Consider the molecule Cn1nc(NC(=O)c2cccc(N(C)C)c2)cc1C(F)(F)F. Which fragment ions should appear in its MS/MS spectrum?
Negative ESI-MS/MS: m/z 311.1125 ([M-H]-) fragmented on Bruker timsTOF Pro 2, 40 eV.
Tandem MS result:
>30%:
176.0075 [C5HF3N3O-],295.0817 [C13H10F3N4O-]
5-30%:
190.0233 [C6H3F3N3O-],281.0660 [C12H8F3N4O-],296.0893 [C13H11F3N4O-],311.1135 [C14H14F3N4O-]
<5%:
263.1018,279.0509,280.0576 [C12H7F3N4O-]
